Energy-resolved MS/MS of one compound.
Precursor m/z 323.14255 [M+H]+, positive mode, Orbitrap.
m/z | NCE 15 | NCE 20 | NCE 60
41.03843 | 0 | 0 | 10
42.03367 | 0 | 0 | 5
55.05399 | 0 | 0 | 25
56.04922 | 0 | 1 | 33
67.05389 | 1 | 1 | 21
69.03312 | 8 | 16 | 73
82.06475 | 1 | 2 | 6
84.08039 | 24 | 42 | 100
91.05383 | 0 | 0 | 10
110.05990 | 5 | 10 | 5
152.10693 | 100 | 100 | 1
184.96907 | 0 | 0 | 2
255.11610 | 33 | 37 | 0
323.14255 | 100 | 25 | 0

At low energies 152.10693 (C9H14NO+) dominates the spectrum; 84.08039 (C5H10N+) does so at high energies.
Fragments	255.11610 C12H19N2O2S+, 152.10693 C9H14NO+, 110.05990 C6H8NO+, 91.05383 C7H7+, 84.08039 C5H10N+, 69.03312 C4H5O+, 67.05389 C5H7+, 56.04922 C3H6N+
Formula	C16H22N2O3S
Smiles	Cc1ccccc1S(=O)(=O)NC1CCN(C(=O)C2CC2)CC1
